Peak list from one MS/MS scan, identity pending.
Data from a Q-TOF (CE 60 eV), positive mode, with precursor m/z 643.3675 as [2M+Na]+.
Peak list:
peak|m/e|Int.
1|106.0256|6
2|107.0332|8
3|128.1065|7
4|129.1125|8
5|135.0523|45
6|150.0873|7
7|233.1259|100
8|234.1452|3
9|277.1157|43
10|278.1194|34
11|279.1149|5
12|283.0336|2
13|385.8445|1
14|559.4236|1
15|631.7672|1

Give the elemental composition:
C16H26N2O4
Which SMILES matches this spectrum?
Cc1cc(CNC(=O)C(CC)(CC)C(=O)OC(C)(C)C)no1
Q: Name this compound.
tert-butyl 2-ethyl-2-{[(5-methyl-1,2-oxazol-3-yl)methyl]carbamoyl}butanoate
